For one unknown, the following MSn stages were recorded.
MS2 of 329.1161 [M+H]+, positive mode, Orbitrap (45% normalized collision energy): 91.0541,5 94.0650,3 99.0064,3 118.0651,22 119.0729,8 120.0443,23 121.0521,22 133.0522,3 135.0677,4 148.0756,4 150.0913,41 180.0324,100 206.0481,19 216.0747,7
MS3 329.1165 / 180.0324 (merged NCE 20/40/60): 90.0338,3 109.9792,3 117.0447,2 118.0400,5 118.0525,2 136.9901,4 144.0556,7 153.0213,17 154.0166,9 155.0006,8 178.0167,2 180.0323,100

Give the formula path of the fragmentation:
C17H18ClN4O+, minus C9H11NO gives C8H7ClN3+
FORMULA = C17H17ClN4O
SMILES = COc1ccccc1N1CCN(c2ncc(C#N)cc2Cl)CC1
